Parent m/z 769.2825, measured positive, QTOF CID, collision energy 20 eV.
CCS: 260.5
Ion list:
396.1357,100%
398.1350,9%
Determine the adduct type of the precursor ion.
[2M+Na]+
Chemical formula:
C19H23N3O3S
